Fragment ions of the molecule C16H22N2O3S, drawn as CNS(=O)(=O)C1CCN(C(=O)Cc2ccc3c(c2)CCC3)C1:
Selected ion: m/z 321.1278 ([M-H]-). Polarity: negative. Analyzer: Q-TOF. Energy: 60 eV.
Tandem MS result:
   peak_mz        int
    63.963         17
    64.971         20
    92.989         18
    93.002          3
    93.998        100
   163.054          6
